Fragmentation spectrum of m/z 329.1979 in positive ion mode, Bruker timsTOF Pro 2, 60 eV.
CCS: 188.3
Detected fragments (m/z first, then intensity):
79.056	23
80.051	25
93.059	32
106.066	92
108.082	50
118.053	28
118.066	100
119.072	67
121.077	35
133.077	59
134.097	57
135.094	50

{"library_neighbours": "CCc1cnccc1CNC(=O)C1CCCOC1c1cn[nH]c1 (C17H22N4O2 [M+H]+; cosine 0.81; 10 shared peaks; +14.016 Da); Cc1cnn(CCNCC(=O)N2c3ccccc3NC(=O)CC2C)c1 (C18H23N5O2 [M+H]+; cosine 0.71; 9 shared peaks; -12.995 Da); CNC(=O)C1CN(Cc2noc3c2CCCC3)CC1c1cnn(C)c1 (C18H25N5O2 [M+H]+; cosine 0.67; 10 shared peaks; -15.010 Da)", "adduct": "[M+H]+", "formula": "C18H24N4O2", "groups": "amide, pyridine, pyrazole", "smiles": "CCc1cnccc1C(C)NC(=O)c1c[nH]nc1C1CCOCC1"}
